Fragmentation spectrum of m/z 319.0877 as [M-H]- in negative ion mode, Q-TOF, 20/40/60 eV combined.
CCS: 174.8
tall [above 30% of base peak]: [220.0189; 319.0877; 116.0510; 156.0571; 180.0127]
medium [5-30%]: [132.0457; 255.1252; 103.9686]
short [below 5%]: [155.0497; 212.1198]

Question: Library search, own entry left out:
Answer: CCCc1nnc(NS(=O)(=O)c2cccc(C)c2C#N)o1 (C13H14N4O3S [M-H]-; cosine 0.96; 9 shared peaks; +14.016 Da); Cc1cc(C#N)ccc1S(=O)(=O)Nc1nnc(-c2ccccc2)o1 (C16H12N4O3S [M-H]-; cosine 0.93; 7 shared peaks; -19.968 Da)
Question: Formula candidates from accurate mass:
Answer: C10H19ClF2N2O5 (-0.2 ppm), C14H16N4O3S (+2.1 ppm), C11H23ClF2N2S2 (-3.0 ppm), C11H15ClF2N6O (-4.4 ppm), C11H20N4O3S2 (-8.5 ppm); 74 CHNOPSFCl formulas within 10 ppm
Question: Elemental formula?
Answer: C14H16N4O3S
Question: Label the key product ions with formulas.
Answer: 220.0189 C9H6N3O2S-, 180.0127 C8H6NO2S-, 116.0510 C8H6N-
Question: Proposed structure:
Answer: Cc1cccc(S(=O)(=O)Nc2nnc(CC(C)C)o2)c1C#N
